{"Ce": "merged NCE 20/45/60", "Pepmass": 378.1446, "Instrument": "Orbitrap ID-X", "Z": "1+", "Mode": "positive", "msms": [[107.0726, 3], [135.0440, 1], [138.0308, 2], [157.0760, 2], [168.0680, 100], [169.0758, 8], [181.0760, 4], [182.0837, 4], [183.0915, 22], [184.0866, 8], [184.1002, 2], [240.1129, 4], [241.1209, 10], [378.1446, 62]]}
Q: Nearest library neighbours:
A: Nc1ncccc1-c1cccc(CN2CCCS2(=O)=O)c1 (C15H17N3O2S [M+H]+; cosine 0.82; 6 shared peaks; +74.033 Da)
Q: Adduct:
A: [M+H]+
Q: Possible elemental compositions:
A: C21H19N3O4 (-0.6 ppm), C14H21F6N3S (+3.4 ppm), C14H16F5N7 (-3.7 ppm), C10H22ClF2N7O4 (-4.4 ppm), C17H26F2NO2PS (-4.4 ppm); 53 CHNOPSFCl formulas within 5 ppm
Q: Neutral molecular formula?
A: C21H19N3O4
Q: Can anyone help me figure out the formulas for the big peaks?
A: 184.0866 C11H10N3+; 169.0758 C11H9N2+; 168.0680 C11H8N2+
Q: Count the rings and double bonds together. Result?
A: 14
Q: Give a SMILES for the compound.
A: CC(Oc1ccc2c(c1)OCO2)C(=O)NCc1cccnc1-c1ccncc1
Q: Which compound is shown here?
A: N-([2,4'-bipyridin]-3-ylmethyl)-2-(benzo[d][1,3]dioxol-5-yloxy)propanamide
